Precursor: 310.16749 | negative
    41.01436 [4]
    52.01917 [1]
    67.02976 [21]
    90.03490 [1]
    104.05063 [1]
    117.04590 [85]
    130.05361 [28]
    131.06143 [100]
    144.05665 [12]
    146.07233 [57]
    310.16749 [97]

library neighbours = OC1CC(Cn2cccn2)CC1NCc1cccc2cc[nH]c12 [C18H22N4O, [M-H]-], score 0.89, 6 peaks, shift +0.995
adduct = [M-H]-
neutral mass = 311.1746
candidate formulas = C17H21N5O (+0.5 ppm), C14H30FNOS2 (-1.7 ppm), C9H25N7O3S (+2.6 ppm), C14H22FN5O2 (-3.2 ppm), C16H25NO5 (+4.8 ppm); 10 CHNOPSFCl formulas within 5 ppm
formula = C17H21N5O
smiles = c1ccn(CC2CC(O)C(NCc3cccc4cn[nH]c34)C2)n1
instrument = Orbitrap ID-X, MSn scans merged into one pseudo-MS2
collision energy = NCE 20/40/45/60 merged
